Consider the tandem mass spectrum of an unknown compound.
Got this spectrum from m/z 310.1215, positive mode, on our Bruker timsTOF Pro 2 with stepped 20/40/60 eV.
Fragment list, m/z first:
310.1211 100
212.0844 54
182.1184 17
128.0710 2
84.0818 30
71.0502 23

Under [M+H]+, neutral M equals 310.1215 - 1.0073 = 309.1142 Da.
formula_candidates=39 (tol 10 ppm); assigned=C16H20ClNO3; error=+3.4 ppm; rdbe=7
Reading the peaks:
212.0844 C11H15ClNO+, loss of C5H6O2
182.1184 C10H16NO2+, loss of C6H5ClO
84.0818 C5H10N+, loss of C11H11ClO3; tetrahydropyridinium (piperidine type)
71.0502 C4H7O+, loss of C12H14ClNO2
Pretty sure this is 4-(2-chlorophenoxy)-1-(oxolane-2-carbonyl)piperidine, C16H20ClNO3, SMILES C(=O)(C1CCCO1)N1CCC(Oc2ccccc2Cl)CC1.
